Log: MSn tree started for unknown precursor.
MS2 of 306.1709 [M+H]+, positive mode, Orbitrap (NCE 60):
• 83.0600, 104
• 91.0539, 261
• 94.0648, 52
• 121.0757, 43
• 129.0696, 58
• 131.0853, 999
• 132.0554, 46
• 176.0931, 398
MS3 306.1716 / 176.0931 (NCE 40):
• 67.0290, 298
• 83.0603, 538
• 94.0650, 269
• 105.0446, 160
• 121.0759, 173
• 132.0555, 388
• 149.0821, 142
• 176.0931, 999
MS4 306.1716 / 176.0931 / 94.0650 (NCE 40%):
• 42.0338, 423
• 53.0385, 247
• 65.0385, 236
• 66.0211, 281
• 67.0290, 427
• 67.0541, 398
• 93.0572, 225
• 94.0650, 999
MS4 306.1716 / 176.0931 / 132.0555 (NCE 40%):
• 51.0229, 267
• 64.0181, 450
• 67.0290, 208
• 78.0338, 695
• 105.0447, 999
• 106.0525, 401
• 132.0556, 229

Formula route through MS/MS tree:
C18H20N5+, minus C10H10 gives C8H10N5+, minus CH4N2 gives C7H6N3+
Candidate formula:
C18H19N5
Structure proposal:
Cc1cnn(-c2cc(NC3CCCc4ccccc43)ncn2)c1
Compound:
6-(4-methyl-1H-pyrazol-1-yl)-N-(1,2,3,4-tetrahydronaphthalen-1-yl)pyrimidin-4-amine
